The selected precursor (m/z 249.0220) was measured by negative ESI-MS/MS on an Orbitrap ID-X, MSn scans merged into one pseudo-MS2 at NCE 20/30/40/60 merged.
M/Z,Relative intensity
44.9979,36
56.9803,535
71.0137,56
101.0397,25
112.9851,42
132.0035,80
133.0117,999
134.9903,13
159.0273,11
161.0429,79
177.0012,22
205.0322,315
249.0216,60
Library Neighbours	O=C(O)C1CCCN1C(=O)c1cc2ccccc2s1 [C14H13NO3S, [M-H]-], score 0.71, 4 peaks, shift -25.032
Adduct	[M-H]-
Formula	C12H10O4S
Smiles	CCOC(=O)c1cc2ccc(C(=O)O)cc2s1
Name	BENZO[B]THIOPHENE-2,6-DICARBOXYLIC ACID 2-ETHYL ESTER
